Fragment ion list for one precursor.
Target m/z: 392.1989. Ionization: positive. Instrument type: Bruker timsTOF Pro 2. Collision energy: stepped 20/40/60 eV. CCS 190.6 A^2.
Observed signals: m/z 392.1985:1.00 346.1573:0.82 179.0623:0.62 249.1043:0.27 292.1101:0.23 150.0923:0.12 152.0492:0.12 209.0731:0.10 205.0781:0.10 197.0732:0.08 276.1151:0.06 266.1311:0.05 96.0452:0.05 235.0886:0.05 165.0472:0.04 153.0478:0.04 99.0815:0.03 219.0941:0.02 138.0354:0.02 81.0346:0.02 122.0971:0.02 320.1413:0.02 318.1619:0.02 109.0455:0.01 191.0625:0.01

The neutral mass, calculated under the [M+H]+ assumption, is 392.1989 - 1.0073 = 391.1916 Da.
Mass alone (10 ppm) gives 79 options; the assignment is C20H26FN3O4, error +2.3 ppm, RDBE 9.
Candidate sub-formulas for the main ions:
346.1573 C18H21FN3O3+, loss of ethanol (C2H6O)
292.1101 C14H15FN3O3+, loss of C6H12O
249.1043 C13H14FN2O2+, loss of C7H13NO2
209.0731 C10H10FN2O2+, loss of C10H17NO2
205.0781 C11H10FN2O+, loss of C9H17NO3
197.0732 C9H10FN2O2+, loss of C11H17NO2
179.0623 C9H8FN2O+, loss of C11H19NO3
Our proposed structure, CCOC(C(=O)NCC1(C)CN(c2nc3c(F)cccc3o2)CCO1)C1CC1, matches the formula C20H26FN3O4.
